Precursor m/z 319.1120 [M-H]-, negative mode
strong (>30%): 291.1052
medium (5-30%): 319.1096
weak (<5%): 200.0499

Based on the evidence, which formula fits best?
C16H20N2O3S
Substructures:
urea; furan; thiophene
In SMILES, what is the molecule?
O=C(NC1CCOCC1)N(Cc1ccoc1)Cc1cccs1
MS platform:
Orbitrap ID-X
CE:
20% (normalized)
